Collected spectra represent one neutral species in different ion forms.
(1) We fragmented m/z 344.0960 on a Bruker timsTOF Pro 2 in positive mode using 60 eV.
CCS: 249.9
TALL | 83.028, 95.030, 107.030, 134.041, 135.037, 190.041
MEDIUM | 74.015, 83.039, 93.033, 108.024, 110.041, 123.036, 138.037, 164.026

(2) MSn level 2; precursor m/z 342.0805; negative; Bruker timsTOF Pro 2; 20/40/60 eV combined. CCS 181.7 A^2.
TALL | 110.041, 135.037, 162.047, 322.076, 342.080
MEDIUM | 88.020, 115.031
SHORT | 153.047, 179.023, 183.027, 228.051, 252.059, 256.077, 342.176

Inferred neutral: 343.0887 from 344.0960 as [M+H]+; 343.0878 from 342.0805 as [M-H]-
1. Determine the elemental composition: C16H11F2N5O2
2. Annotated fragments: from the [M-H]- precursor, 322.076 C16H9FN5O2-; 162.047 C8H5FN3-; 135.037 C7H4FN2-; 115.031 C7H3N2-; 110.041 C6H5FN-
3. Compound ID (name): N-(4-carbamoyl-2-fluorophenyl)-2-(4-fluorophenyl)-2H-1,2,3-triazole-4-carboxamide
4. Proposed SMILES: NC(=O)c1ccc(NC(=O)c2cnn(-c3ccc(F)cc3)n2)c(F)c1
